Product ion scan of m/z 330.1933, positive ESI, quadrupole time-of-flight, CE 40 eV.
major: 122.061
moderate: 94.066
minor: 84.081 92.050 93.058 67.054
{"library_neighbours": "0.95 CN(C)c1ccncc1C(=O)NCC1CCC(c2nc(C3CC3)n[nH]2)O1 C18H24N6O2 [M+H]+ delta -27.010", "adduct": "[M+H]+", "formula": "C17H23N5O2", "fragments": "122.061 C7H8NO+; 94.066 C6H8N+", "rdbe": "9", "smiles": "CNC(=O)c1ccn(C2CCCN(Cc3ccc(OC)nc3)C2)n1"}
